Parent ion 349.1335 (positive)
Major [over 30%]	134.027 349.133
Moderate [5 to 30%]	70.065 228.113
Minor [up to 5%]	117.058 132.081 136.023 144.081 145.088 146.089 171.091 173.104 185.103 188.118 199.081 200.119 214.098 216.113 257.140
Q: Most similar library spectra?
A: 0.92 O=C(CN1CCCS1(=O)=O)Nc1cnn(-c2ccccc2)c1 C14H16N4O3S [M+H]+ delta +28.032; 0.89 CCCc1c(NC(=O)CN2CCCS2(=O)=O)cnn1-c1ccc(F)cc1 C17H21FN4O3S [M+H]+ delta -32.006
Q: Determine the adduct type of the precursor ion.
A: [M+H]+
Q: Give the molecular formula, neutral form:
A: C16H20N4O3S
Q: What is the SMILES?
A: Cc1ccc(-n2cc(NC(=O)CN3CCCS3(=O)=O)cn2)c(C)c1
Q: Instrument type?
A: Bruker timsTOF Pro 2
Q: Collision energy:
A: stepped 20/40/60 eV
Q: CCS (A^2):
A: 186.5
